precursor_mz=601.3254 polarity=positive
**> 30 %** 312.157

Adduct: [2M+Na]+
Formula: C17H23NO3
Fragments: 312.157 C17H23NNaO3+
Instrument: Bruker timsTOF Pro 2
Collision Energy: 20/40/60 eV combined
Ccs: 256.4
